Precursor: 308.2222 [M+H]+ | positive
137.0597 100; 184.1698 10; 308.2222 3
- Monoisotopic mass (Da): 307.2147
- What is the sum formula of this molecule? C18H29NO3
- Determine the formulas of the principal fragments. 184.1698 C11H22NO+, 137.0597 C8H9O2+
- Which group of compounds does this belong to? Methoxyphenols
- Predicted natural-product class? Alkaloids / Pseudoalkaloids
- SMILES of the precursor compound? COc1cc(CNC(=O)CCCCCCC(C)C)ccc1O
- What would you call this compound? Dihydrocapsaicin
- Instrument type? Orbitrap ID-X
- Which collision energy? NCE 15%
